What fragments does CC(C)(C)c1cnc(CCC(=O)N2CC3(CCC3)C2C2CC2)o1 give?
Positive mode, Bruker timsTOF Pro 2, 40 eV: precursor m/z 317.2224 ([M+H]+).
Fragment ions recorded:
180.1028:100 81.0711:98 79.0556:92 93.0709:74 100.0402:55 98.0975:51 77.0399:48 134.0975:45 162.0920:33 91.0554:25 121.1020:15 135.0812:13 152.1082:11 96.0818:10 105.0711:9 138.0921:8
